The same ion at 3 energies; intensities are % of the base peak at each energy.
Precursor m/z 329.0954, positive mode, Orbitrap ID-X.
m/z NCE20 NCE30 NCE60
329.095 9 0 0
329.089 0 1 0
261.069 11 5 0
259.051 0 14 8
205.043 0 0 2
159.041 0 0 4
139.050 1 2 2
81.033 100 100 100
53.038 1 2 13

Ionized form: [M+H]+. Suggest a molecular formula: C17H16N2O3S. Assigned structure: c12nc(N(Cc3ccco3)C(=O)C3CC3)sc1cccc2OC.
